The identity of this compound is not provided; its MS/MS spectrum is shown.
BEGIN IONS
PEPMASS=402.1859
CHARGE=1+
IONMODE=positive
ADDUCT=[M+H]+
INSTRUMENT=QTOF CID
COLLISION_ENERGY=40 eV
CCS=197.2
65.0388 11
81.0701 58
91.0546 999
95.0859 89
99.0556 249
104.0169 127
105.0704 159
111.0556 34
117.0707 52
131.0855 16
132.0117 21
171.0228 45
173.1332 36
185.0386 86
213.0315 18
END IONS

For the [M+H]+ case the neutral comes to 402.1859 - 1.0073 = 401.1786 Da.
Formula: C21H27N3O3S, +3.3 ppm, RDBE 10 (one of 98 candidates at 10 ppm).
Major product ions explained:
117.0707 C9H9+, loss of C12H19N3O3S
105.0704 C8H9+, loss of C13H19N3O3S
104.0169 C3H6NOS+, loss of C18H22N2O2
99.0556 C4H7N2O+, loss of C17H21NO2S
95.0859 C7H11+, loss of C14H17N3O3S
91.0546 C7H7+, loss of C14H21N3O3S; benzyl/tropylium
81.0701 C6H9+, loss of C15H19N3O3S
The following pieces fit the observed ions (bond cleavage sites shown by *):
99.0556 *Nc1cc(C)on1
95.0859 *C(*)C1CCCCC1
91.0546 *C(*)c1ccccc1
81.0701 *C1CCCCC1
Result: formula C21H27N3O3S, SMILES Cc1cc(NC(=O)CSCC(=O)NC(c2ccccc2)C2CCCCC2)no1
